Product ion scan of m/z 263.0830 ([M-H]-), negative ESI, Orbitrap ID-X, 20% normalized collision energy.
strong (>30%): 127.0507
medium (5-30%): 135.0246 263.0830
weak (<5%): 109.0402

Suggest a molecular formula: C13H13FN2O3
Annotated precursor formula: C13H12FN2O3-
DBE: 8
Predicted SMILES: O=C1CCC(NC(=O)Cc2ccc(F)cc2)C(=O)N1
